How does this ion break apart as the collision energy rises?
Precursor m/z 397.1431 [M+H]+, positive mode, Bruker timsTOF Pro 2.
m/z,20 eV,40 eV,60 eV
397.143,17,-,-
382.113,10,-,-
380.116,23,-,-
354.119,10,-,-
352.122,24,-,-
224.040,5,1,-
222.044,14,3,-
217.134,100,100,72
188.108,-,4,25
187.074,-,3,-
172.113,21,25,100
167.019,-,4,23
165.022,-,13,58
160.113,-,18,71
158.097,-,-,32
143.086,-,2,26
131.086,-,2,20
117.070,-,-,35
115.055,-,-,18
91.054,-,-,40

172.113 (C12H14N+) becomes the base peak at high energy, while 217.134 (C13H17N2O+) holds that role at low energy.
FRAGMENTS	380.116 C21H19ClN3O2+, 352.122 C20H19ClN3O+, 222.044 C10H9ClN3O+, 217.134 C13H17N2O+, 188.108 C12H14NO+, 172.113 C12H14N+, 165.022 C8H6ClN2+, 160.113 C11H14N+
FORMULA	C21H21ClN4O2
SMILES	NC(=O)C1(c2ccccc2)CCN(Cc2nc(-c3cccc(Cl)c3)no2)CC1
